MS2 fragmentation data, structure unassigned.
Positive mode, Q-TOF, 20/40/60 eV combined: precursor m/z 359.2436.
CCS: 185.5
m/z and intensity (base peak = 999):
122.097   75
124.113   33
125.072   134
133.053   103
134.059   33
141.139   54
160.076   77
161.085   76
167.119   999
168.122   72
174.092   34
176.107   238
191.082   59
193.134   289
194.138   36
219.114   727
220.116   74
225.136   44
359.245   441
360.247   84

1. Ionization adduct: [M+H]+
2. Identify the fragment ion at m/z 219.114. C12H15N2O2+
3. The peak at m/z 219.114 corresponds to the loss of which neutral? C8H16N2
4. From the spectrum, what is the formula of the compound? C20H30N4O2
5. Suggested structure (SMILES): C1CC1N1CCC(CNC(=O)NC2CCN(c3ccccc3OC)C2)C1
